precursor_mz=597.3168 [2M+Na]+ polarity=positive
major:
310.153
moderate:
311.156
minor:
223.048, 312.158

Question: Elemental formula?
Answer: C16H21N3O2
Question: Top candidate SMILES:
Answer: CCC(C)(C)NC(=O)NCc1coc(-c2ccccc2)n1
Question: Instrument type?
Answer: Bruker timsTOF Pro 2
Question: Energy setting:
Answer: stepped 20/40/60 eV
Question: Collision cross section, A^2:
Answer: 235.8
